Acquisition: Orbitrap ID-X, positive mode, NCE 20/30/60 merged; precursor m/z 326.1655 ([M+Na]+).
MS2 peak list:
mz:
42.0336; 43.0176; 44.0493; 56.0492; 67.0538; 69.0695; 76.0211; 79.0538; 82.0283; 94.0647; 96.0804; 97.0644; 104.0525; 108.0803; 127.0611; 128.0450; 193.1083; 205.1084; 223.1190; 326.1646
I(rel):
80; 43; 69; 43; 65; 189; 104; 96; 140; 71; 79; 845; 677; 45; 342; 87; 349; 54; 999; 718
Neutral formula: C17H25N3S. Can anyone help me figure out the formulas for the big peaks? 223.1190 C13H16N2Na+; 79.0538 C6H7+; 76.0211 C2H6NS+; 69.0695 C5H9+; 42.0336 C2H4N+.
